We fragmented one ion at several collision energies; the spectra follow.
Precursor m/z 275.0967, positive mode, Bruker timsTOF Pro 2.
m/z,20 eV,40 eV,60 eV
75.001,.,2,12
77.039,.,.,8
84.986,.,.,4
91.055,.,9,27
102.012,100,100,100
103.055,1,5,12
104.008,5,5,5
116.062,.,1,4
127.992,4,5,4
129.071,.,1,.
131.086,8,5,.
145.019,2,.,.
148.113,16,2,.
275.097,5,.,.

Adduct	[M+H]+
Fragments	148.113 C10H14N+; 103.055 C8H7+; 102.012 C2H4N3S+; 91.055 C7H7+
Formula	C13H14N4OS
Smiles	c1(C2(CNC(=O)Nc3nncs3)CC2)ccccc1
